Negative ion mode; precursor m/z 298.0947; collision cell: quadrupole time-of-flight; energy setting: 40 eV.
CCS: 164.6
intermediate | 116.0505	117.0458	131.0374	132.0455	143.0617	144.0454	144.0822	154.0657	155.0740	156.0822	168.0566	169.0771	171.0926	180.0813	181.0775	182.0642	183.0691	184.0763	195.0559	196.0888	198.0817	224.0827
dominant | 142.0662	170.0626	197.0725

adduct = [M-H]-
neutral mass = 299.1018
formula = C14H13N5O3
smiles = O=C(O)CCC12CCC(=O)N1c1ccccc1-c1nnnn12
